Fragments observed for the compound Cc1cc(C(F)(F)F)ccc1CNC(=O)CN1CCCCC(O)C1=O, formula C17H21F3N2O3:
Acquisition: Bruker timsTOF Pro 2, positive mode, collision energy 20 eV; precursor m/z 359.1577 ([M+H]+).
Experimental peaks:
170.082 100 C8H12NO3+
142.087 31 C7H12NO2+
114.092 9 C6H12NO+
CCS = 186.6
